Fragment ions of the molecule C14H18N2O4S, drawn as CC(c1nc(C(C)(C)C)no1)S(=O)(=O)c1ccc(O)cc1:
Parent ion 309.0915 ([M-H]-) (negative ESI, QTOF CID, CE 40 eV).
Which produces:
92.0274 97 C6H4O-
108.0224 100
155.9893 15
